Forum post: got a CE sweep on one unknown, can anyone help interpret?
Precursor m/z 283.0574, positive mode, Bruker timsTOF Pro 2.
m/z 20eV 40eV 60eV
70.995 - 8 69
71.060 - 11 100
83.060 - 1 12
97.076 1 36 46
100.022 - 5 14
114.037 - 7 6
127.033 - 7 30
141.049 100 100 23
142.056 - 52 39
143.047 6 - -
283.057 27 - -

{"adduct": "[M+H]+", "fragments": "142.056 C6H10N2S+, 141.049 C6H9N2S+, 127.033 C5H7N2S+, 100.022 C4H6NS+", "formula": "C12H14N2O2S2", "smiles": "CN(C)c1nc(CS(=O)(=O)c2ccccc2)cs1"}
